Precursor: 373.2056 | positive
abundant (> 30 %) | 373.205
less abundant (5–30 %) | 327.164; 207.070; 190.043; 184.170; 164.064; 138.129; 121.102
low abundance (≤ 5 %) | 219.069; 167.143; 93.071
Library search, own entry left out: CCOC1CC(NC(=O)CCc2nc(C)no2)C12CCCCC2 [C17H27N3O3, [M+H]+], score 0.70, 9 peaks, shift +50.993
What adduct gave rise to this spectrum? [M+H]+
Neutral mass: 372.1973
Predicted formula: C17H26F2N4O3
Inferred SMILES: CCOC1CC(NC(=O)Nc2cc(OC(F)F)n(C)n2)C12CCCCC2
MS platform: Bruker timsTOF Pro 2
CE: 20 eV
Collision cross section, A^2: 187.4
